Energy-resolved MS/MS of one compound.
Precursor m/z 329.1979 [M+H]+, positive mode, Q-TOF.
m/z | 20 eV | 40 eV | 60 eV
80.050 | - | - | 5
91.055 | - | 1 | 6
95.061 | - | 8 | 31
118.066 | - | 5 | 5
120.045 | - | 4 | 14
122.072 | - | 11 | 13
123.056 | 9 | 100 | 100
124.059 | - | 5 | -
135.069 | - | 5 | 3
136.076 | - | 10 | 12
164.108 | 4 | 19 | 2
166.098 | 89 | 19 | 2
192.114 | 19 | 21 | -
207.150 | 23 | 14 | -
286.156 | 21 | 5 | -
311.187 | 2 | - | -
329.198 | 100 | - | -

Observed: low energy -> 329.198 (C18H25N4O2+) base peak; high energy -> 123.056 (C6H7N2O+) base peak.
Which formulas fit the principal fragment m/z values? 286.156 C16H20N3O2+, 207.150 C12H19N2O+, 192.114 C10H14N3O+, 166.098 C8H12N3O+, 164.108 C10H14NO+, 136.076 C8H10NO+, 123.056 C6H7N2O+, 122.072 C6H8N3+. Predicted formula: C18H24N4O2. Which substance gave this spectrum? 1-(2-ethoxyphenyl)-4-(2-ethyl-1H-imidazole-4-carbonyl)piperazine. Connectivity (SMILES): CCOc1ccccc1N1CCN(C(=O)c2c[nH]c(CC)n2)CC1.
